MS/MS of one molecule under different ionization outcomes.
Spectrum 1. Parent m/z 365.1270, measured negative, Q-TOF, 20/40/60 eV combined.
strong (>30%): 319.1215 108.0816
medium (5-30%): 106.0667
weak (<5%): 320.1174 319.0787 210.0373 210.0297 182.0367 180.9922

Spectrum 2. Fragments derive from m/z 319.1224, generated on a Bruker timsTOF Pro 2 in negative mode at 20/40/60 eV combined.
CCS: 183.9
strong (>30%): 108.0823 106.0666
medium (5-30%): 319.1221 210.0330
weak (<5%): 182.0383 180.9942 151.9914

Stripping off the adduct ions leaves 320.1288 from 365.1270 as [M+HCOO]-, 320.1297 from 319.1224 as [M-H]-.
Empirical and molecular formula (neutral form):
C17H21ClN2O2
Which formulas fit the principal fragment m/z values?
from the [M+HCOO]- precursor, 319.1215 C17H20ClN2O2-; 108.0816 C7H10N-; 106.0667 C7H8N-
Proposed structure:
CCOc1ccc(CNC(=O)C2(C#N)CCCCC2)cc1Cl
Which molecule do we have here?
N-[(3-chloro-4-ethoxyphenyl)methyl]-1-cyanocyclohexane-1-carboxamide
